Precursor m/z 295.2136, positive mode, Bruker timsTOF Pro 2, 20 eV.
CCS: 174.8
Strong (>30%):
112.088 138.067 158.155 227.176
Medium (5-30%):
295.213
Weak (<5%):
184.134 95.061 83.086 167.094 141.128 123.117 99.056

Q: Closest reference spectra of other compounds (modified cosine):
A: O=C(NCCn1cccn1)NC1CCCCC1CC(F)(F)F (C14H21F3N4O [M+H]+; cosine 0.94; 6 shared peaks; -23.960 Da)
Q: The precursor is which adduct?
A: [M+H]+
Q: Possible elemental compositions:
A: C8H26N10S (+0.2 ppm), C12H27FN4O3 (-1.3 ppm), C15H26N4O2 (+2.5 ppm); 10 CHNOPSFCl formulas within 10 ppm
Q: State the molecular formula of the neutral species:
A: C15H26N4O2
Q: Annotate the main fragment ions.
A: 158.155 C9H20NO+, 138.067 C6H8N3O+, 112.088 C5H10N3+
Q: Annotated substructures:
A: urea; pyrazole
Q: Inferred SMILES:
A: CC(C)(C)C1OCCC1CNC(=O)NCCn1cccn1
